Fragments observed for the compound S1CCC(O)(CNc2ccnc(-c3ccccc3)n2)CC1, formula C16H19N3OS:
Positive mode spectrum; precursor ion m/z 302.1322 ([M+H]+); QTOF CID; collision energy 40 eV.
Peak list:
77.039/24 C6H5+,
79.055/59 C6H7+,
85.011/27 C4H5S+,
103.022/14 C4H7OS+,
104.050/13,
113.042/100 C6H9S+,
131.052/17 C6H11OS+,
156.068/19 C10H8N2+,
157.076/16 C10H9N2+,
172.087/71 C10H10N3+,
184.087/33 C11H10N3+,
185.094/22,
236.118/13 C15H14N3+,
238.134/92 C15H16N3+,
256.091/16 C14H14N3S+,
284.122/90 C16H18N3S+
CCS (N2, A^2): 176.3
